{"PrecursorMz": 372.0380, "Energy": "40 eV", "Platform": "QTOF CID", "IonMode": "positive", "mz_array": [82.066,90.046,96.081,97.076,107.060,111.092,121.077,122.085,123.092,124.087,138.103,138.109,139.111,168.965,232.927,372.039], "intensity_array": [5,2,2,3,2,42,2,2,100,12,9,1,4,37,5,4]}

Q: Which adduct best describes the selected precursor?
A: [M+H]+
Q: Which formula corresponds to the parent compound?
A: C14H18BrN3O2S
Q: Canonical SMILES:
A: Cc1nn(C)c(C)c1CNS(=O)(=O)c1cccc(Br)c1C
